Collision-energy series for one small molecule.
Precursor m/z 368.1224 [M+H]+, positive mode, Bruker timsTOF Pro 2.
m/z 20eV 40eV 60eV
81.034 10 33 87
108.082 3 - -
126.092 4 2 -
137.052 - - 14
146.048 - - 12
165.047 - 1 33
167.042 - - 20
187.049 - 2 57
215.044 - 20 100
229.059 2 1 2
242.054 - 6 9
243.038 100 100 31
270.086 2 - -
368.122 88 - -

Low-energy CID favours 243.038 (C10H6F3N2O2+), whereas high-energy CID favours 215.044 (C9H6F3N2O+).
Question: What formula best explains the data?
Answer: C17H16F3N3O3
Question: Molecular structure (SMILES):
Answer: c1cc(C(=O)N(CC)Cc2ccoc2)cc2c1[nH]c(=O)n2CC(F)(F)F
Question: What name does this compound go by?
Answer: N-ethyl-N-[(furan-3-yl)methyl]-2-oxo-3-(2,2,2-trifluoroethyl)-2,3-dihydro-1H-1,3-benzodiazole-5-carboxamide
